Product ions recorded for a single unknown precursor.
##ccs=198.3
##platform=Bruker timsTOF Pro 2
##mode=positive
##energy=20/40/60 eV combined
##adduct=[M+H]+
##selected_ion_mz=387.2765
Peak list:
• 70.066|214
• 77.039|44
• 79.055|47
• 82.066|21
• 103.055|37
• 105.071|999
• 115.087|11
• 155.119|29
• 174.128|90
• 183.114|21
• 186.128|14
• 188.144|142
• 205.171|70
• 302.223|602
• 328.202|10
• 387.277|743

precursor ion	C22H35N4O2+
formula	C22H34N4O2
smiles	Cc1ccccc1CN1CCC(NC(=O)C2CCCN2C(=O)NC(C)C)CC1
